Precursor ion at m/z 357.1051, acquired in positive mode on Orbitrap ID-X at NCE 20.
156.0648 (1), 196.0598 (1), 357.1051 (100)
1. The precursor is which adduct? [M+H]+
2. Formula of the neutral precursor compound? C16H15F3N2O4
3. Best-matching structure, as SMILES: COc1cn(CC(=O)Nc2cccc(C(F)(F)F)c2)c(CO)cc1=O
